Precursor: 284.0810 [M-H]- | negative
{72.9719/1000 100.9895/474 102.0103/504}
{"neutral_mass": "285.0880", "candidate_formulas": "C12H16ClN3O3 (+0.9 ppm), C9H17ClFN3O4 (-3.1 ppm), C8H17F2N5S2 (-3.7 ppm), C7H16FN5O4S (-8.5 ppm); 29 CHNOPSFCl formulas within 10 ppm", "formula": "C12H16ClN3O3", "fragments": "100.9895 C3H2ClN2-", "rdbe": "6", "smiles": "C1CCC1(CC(=O)O)NC(=O)c1c(Cl)cnn1CC", "name": "2-[1-(4-chloro-1-ethyl-1H-pyrazole-5-amido)cyclobutyl]acetic acid", "instrument": "Bruker timsTOF Pro 2", "collision_energy": "60 eV", "ccs": "174.7"}
